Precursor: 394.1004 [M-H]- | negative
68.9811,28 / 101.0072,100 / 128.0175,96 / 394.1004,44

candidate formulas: C18H22ClN3O3S (+1.6 ppm), C18H25Cl2F2NS (+6.1 ppm), C13H16F3N5O6 (+6.1 ppm), C29H14FN (-8.5 ppm); 166 CHNOPSFCl formulas within 10 ppm
formula: C18H22ClN3O3S
fragments: 128.0175 C5H6NOS-, 68.9811 C3HS-
smiles: COCc1ncsc1C(=O)NCC(c1ccc(Cl)cc1)N1CCOCC1
instrument: Bruker timsTOF Pro 2
collision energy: 20/40/60 eV combined
ccs: 195.4
